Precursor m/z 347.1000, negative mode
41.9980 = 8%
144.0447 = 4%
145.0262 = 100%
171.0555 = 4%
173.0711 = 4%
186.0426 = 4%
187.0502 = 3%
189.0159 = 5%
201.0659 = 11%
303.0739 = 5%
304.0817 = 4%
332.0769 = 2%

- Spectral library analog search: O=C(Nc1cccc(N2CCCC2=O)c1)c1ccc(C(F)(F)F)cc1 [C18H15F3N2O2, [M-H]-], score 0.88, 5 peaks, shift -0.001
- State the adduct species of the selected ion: [M-H]-
- Determine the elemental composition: C18H15F3N2O2
- Major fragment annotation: 201.0659 C11H9N2O2-, 145.0262 C7H4F3-, 41.9980 CNO-
- Substructure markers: 41.9980 = cyanate
- Count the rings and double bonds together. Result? 11
- What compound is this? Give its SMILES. N1(C)C(=O)CCc2cc(NC(=O)c3ccc(C(F)(F)F)cc3)ccc21
- Instrument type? Orbitrap ID-X
- Which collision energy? NCE 60%
